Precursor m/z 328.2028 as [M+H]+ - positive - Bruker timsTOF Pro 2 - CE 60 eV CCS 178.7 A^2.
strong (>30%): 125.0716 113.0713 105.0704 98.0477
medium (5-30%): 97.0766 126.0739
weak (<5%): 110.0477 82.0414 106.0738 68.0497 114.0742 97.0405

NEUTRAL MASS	327.1947
PRECURSOR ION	C19H26N3O2+
FRAGMENTS	125.0716 C6H9N2O+; 113.0713 C5H9N2O+; 105.0704 C8H9+; 98.0477 C4H6N2O+; 97.0766 C5H9N2+
FORMULA	C19H25N3O2
RDBE	9
GROUPS	amide; methoxy; benzene ring; pyrazole
SMILES	COc1nn(C)cc1CNC(=O)C1(c2ccccc2C)CCCC1
NAME	N-[(3-methoxy-1-methyl-1H-pyrazol-4-yl)methyl]-1-(2-methylphenyl)cyclopentane-1-carboxamide
